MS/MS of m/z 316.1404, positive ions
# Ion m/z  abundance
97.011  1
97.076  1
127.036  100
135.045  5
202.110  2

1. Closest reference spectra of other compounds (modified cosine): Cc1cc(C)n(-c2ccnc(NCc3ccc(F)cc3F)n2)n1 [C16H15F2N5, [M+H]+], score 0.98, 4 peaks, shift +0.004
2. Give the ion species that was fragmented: [M+H]+
3. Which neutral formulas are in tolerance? C15H17N5O3 (-0.1 ppm), C11H21F3N3O2P (+2.5 ppm), C10H20F3N5OS (-3.0 ppm), C12H18FN5O4 (-3.7 ppm); 18 CHNOPSFCl formulas within 5 ppm
4. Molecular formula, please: C15H17N5O3
5. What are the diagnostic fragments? 135.045 = methylenedioxybenzyl or methoxybenzoyl
6. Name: 5-[4-(1,3-benzodioxol-5-ylmethyl)-1-piperazinyl]-1,2,4-triazin-3(2H)-one
7. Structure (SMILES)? O=c1nc(N2CCN(Cc3ccc4c(c3)OCO4)CC2)cn[nH]1
8. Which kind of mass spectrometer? Orbitrap ID-X
9. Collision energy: NCE 60%
